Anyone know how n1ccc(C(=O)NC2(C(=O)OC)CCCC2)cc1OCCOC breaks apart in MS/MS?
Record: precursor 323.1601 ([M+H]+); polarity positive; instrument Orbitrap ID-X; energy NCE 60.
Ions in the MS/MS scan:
m/z | height | ion
----- | ----- | -----
56.0494 | 0.04 | C3H6N+
59.0490 | 0.99 | C3H7O+
67.0176 | 0.03 | C4H3O+
67.0540 | 0.05 | C5H7+
70.0286 | 0.03 | C3H4NO+
94.0285 | 0.30 | C5H4NO+
95.0488 | 0.02 | C6H7O+
122.0234 | 1.00 | C6H4NO2+
139.0500 | 0.14 | C6H7N2O2+
160.0754 | 0.13 | 
177.1022 | 0.64 | C10H13N2O+
180.0655 | 0.14 | C9H10NO3+
186.0912 | 0.06 | 
191.1179 | 0.03 | C11H15N2O+
203.1178 | 0.26 | C12H15N2O+
205.0970 | 0.53 | C11H13N2O2+
231.1127 | 0.06 | C13H15N2O2+
